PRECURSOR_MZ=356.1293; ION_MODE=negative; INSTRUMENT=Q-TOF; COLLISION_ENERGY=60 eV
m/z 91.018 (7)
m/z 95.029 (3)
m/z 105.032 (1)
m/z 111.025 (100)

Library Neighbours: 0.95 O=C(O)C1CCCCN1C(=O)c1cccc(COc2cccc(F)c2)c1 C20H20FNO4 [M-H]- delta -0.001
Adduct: [M-H]-
Candidate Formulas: C20H20FNO4 (-3.0 ppm), C10H21ClF5N5O (+3.1 ppm), C15H26ClF2NO2S (+7.0 ppm), C19H23N3S2 (+9.1 ppm), C11H25ClN5O4P (+9.3 ppm); 70 CHNOPSFCl formulas within 10 ppm
Formula: C20H20FNO4
Rdbe: 11
Groups: carboxylic acid, amide, benzene ring, piperidine, aryl fluoride
Smiles: O=C(O)C1CCN(C(=O)c2cccc(COc3cccc(F)c3)c2)CC1
